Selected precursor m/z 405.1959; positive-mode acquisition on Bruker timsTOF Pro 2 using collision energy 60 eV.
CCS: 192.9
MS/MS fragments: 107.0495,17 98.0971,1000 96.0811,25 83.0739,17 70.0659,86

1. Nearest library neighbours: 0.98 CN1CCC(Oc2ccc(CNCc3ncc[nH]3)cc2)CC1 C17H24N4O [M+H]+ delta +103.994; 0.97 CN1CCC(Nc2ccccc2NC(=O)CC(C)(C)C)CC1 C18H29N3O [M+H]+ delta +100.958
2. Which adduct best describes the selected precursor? [M+H]+
3. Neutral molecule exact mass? 404.1882
4. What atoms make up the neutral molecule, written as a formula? C20H28N4O3S
5. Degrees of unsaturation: 9
6. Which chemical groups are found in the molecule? tertiary amine, sulfonamide, benzene ring, piperidine, imidazole
7. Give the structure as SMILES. C1CCCn2cc(S(=O)(=O)NCc3ccc(OC4CCN(C)CC4)cc3)nc21
8. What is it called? N-({4-[(1-methylpiperidin-4-yl)oxy]phenyl}methyl)-5H,6H,7H,8H-imidazo[1,2-a]pyridine-2-sulfonamide
